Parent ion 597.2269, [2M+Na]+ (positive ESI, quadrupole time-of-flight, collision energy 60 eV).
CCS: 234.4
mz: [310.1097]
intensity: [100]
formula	C13H21NO4S
precursor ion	C26H42N2NaO8S2+
